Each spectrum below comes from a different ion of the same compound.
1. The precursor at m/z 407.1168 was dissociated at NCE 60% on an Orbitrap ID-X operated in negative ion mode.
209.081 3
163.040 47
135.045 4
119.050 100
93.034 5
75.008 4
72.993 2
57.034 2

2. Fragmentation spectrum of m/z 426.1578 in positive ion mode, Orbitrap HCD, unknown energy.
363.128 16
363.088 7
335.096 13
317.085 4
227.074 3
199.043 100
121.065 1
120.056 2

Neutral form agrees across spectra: 408.1241 from 407.1168 as [M-H]-, 408.1240 from 426.1578 as [M+NH4]+.
{"formula": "C20H24O7S", "fragments": "from the [M-H]- precursor, 163.040 C9H7O3-, 135.045 C8H7O2-, 119.050 C8H7O-, 93.034 C6H5O-, 75.008 C2H3O3-", "smiles": "CCOC(Cc1ccc(OCCc2ccc(OS(C)(=O)=O)cc2)cc1)C(=O)O", "name": "Tesaglitazar"}
